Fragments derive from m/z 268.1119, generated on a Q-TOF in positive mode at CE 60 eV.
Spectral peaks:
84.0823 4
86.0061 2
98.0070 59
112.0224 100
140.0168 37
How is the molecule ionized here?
[M+H]+
Formula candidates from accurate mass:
C10H11F2N7 (+0.8 ppm), C12H17N3O2S (+1.8 ppm), C7H12F3N7O (-3.4 ppm), C17H14FNO (-4.9 ppm); 19 CHNOPSFCl formulas within 10 ppm
From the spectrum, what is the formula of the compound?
C12H17N3O2S
Fragment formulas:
140.0168 C6H6NOS+; 112.0224 C5H6NS+; 98.0070 C4H4NS+; 84.0823 C5H10N+
Predicted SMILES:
NC(=O)C1CCCCN1C(=O)CCc1nccs1
Chemical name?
1-[3-(1,3-thiazol-2-yl)propanoyl]piperidine-2-carboxamide
